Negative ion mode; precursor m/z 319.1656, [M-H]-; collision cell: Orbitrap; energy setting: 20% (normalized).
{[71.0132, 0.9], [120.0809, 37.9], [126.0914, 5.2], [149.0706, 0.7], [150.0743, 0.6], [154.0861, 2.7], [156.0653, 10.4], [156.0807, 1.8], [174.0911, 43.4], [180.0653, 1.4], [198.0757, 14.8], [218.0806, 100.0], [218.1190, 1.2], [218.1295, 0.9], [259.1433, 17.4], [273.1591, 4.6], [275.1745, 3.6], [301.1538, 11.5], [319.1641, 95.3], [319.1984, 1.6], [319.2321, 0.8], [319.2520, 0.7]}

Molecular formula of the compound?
C17H24N2O4
Major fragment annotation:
301.1538 C17H21N2O3-; 259.1433 C15H19N2O2-; 218.0806 C12H12NO3-; 198.0757 C9H12NO4-; 174.0911 C11H12NO-; 156.0653 C7H10NO3-; 126.0914 C7H12NO-; 120.0809 C8H10N-
Annotated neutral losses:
H2O (water) to 301.1538
Q: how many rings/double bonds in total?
7
In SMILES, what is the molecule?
CCc1ccccc1NC(=O)CC(NCC1CCCO1)C(=O)O
What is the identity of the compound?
4-(2-ethylanilino)-4-oxo-2-(oxolan-2-ylmethylamino)butanoic acid
